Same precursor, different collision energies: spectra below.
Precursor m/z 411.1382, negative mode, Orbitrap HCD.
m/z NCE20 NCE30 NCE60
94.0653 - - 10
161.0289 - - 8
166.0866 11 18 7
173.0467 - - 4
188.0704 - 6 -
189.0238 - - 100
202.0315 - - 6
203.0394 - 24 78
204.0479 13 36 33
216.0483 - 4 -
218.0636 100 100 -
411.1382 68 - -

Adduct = [M-H]-
Fragments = 218.0636 C12H12NOS-, 204.0479 C11H10NOS-, 166.0866 C9H12NO2-
Formula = C22H24N2O4S
Smiles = CCOC(=O)c1c(C)[nH]c(C(=O)CSc2cc(C)c3ccc(OC)cc3n2)c1C
